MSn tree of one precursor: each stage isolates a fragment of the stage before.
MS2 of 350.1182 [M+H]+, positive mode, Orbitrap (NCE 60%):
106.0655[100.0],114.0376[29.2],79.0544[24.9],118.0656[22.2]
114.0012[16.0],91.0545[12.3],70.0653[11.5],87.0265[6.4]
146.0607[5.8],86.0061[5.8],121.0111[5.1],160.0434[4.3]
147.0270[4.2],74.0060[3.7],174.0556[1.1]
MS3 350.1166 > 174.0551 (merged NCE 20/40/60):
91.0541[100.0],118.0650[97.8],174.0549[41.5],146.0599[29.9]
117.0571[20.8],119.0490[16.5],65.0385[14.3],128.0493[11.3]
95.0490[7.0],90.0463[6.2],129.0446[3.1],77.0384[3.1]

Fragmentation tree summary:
C16H20N3O4S+ -(C6H12N2O2S)-> C10H8NO2+
{"formula": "C16H19N3O4S", "smiles": "CC1(C)SC2C(NC(=O)C(N)c3ccccc3)C(=O)N2C1C(=O)O", "name": "Ampicillin", "reported_from": "Streptomyces niveus, Streptomyces koyangensis, Streptomyces hygroscopicus, Streptomyces albidoflavus"}
